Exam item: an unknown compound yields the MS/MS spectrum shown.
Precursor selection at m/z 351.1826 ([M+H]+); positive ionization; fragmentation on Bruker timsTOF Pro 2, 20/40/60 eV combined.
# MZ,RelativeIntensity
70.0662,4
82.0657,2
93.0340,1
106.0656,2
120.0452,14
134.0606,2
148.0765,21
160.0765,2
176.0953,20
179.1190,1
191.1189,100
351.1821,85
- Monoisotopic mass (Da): 350.1743
- The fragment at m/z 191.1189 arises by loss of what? C9H8N2O
- What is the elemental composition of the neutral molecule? C20H22N4O2
- Best-matching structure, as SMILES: N#Cc1ccccc1NC(=O)CCN1CCN(c2ccccc2O)CC1
- Proposed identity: N-(2-cyanophenyl)-3-[4-(2-hydroxyphenyl)piperazin-1-yl]propanamide
